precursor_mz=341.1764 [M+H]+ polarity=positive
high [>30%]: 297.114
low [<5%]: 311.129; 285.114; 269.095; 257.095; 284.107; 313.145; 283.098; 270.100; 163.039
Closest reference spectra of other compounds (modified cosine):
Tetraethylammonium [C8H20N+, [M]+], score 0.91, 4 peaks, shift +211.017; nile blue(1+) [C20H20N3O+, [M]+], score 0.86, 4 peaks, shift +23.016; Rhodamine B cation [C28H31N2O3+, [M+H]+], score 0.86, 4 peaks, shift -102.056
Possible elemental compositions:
C22H20N4 (+1.0 ppm), C11H23ClF2N8 (-3.2 ppm), C21H25ClN2 (-4.4 ppm); 23 CHNOPSFCl formulas within 5 ppm
Which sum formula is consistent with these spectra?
C22H20N4
Annotated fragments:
311.129 C20H15N4+, 297.114 C19H13N4+
Identify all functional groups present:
nitrile; benzene ring; pyridine; imidazole
Which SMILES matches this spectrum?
CCN(CC)c1cc(-c2ccccc2)c(C#N)c2nc3ccccc3n12
Instrument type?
Orbitrap ID-X
Which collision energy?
NCE 60%
